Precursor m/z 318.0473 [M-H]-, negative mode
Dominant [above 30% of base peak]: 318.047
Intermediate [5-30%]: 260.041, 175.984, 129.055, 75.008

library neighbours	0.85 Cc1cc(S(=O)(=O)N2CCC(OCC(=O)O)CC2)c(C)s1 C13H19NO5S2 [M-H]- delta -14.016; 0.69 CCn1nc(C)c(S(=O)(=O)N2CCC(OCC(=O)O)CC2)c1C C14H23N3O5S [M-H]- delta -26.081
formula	C12H17NO5S2
fragments	260.041 C10H14NO3S2-, 175.984 C5H6NO2S2-, 75.008 C2H3O3-
smiles	Cc1ccsc1S(=O)(=O)N1CCC(OCC(=O)O)CC1
instrument	Orbitrap ID-X
collision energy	NCE 20
